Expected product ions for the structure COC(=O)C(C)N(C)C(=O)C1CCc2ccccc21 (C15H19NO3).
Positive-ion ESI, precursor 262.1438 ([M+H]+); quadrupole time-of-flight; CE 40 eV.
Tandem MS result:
low, up to 5%: 118.0870 [C5H12NO2+] | mid, 5 to 30%: 115.0549 [C9H7+], 91.0548 [C7H7+] | high, over 30%: 117.0705 [C9H9+]
